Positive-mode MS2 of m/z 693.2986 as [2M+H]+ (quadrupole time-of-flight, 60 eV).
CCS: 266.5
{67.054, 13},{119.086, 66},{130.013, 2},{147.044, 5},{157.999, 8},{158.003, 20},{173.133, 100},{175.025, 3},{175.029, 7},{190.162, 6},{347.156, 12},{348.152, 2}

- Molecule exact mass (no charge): 346.1463
- Write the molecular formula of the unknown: C17H22N4O2S
- For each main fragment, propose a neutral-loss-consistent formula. 173.133 C13H17+; 158.003 C4H4N3O2S+; 119.086 C9H11+; 67.054 C5H7+
- Proper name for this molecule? N-{[1-(3,4-dimethylphenyl)cyclobutyl]methyl}-2-[(5-oxo-4,5-dihydro-1H-1,2,4-triazol-3-yl)sulfanyl]acetamide
- Best-matching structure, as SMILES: c1c(C2(CNC(=O)CSc3n[nH]c(=O)[nH]3)CCC2)ccc(C)c1C
